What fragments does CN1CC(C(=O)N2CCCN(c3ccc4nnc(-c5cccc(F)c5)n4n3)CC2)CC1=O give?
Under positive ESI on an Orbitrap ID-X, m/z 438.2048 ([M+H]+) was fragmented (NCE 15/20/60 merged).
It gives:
Tall [> 30 %]: 438.204 [C22H25FN7O2+] | Medium [5–30 %]: 367.168 [C19H20FN6O+]	313.157 [C16H18FN6+]	98.060 [C5H8NO+]	44.049 [C2H6N+] | Short [≤ 5 %]: 256.099 [C13H11FN5+]	215.073 [C11H8FN4+]	270.115 [C14H13FN5+]	70.065 [C4H8N+]	242.084 [C12H9FN5+]
